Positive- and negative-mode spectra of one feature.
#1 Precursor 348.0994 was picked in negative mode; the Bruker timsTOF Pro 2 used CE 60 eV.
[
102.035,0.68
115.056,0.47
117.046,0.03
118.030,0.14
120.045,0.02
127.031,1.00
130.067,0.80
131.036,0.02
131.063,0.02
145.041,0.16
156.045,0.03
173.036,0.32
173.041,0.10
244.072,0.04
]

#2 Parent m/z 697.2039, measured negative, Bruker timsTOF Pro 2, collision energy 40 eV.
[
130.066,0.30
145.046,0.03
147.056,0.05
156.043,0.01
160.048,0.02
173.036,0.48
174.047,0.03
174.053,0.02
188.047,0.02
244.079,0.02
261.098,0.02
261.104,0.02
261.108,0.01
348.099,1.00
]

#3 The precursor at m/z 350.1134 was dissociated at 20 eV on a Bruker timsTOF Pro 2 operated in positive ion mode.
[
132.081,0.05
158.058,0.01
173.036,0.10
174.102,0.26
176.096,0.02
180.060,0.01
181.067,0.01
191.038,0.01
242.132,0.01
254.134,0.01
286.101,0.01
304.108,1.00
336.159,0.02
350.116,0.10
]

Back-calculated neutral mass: 349.1067 from 348.0994 as [M-H]-, 349.1056 from 697.2039 as [2M-H]-, 349.1061 from 350.1134 as [M+H]+.
Question: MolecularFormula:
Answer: C19H15N3O4
Question: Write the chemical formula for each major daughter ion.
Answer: from the [M-H]- precursor, 173.036 C9H5N2O2-; 145.041 C8H5N2O-; 130.067 C9H8N-; 127.031 C8H3N2-; 115.056 C9H7-
Question: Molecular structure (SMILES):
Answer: O=C(NC1(C(=O)O)Cc2ccccc2C1)c1n[nH]c(=O)c2ccccc12
Question: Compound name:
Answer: 2-(4-oxo-3,4-dihydrophthalazine-1-amido)-2,3-dihydro-1H-indene-2-carboxylic acid
